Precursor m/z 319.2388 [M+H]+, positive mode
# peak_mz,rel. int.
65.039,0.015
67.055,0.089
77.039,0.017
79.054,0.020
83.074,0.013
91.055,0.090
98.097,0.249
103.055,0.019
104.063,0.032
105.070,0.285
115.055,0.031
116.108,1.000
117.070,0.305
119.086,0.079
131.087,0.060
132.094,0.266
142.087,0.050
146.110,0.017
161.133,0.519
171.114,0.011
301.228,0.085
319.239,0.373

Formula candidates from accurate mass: C19H30N2O2 (+2.5 ppm), C17H35O3P (-2.7 ppm), C18H35ClO2 (-3.3 ppm), C14H28F2N6 (-8.9 ppm); 9 CHNOPSFCl formulas within 10 ppm
Suggest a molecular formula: C19H30N2O2
Which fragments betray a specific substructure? 91.055 = benzyl/tropylium
Rings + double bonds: 6
Structural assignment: CCC(C)(C)c1ccc(CNC(=O)N(C)CC2CC(O)C2)cc1
Name: 3-[(3-hydroxycyclobutyl)methyl]-3-methyl-1-{[4-(2-methylbutan-2-yl)phenyl]methyl}urea
Instrument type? Bruker timsTOF Pro 2
CE: stepped 20/40/60 eV
Collision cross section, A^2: 186.7
